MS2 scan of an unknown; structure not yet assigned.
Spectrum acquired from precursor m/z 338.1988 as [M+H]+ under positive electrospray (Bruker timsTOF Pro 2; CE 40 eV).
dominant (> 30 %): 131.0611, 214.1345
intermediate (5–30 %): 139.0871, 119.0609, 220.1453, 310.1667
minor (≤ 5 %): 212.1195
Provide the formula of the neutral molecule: C19H23N5O
Assigned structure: c1cc(CN2CCCCC2c2nnc(C3CCC3)o2)n2ccnc2c1
